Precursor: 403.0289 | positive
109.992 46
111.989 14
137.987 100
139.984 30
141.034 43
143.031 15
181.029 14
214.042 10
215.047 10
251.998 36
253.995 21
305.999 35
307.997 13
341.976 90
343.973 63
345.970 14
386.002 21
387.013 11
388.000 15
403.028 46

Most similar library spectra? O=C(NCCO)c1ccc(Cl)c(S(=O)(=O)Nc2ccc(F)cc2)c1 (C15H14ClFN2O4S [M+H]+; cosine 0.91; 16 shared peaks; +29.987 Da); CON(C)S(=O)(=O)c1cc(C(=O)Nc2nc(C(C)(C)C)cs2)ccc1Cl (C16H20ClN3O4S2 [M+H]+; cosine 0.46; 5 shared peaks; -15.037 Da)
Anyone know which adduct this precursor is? [M+H]+
Assigned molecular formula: C16H16Cl2N2O4S
Fragmentation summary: 386.002 C16H14Cl2NO4S+, 341.976 C14H10Cl2NO3S+, 305.999 C14H9ClNO3S+
Predicted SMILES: O=C(NCCO)c1ccc(Cl)c(S(=O)(=O)Nc2ccc(C)c(Cl)c2)c1
Which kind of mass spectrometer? Bruker timsTOF Pro 2
Which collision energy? stepped 20/40/60 eV
Collision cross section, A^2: 187.3
